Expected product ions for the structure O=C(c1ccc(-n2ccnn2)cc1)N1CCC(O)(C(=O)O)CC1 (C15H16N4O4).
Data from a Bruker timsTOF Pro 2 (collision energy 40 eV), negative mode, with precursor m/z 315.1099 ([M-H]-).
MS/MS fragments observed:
**30-100%** 159.0562; 171.0560; 241.0983
**5-30%** 116.0497; 187.0621; 144.0664; 115.0416
**0-5%** 141.0459; 98.0599; 199.0873; 225.1029; 69.0335; 144.0448
Ion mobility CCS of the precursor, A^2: 182.1
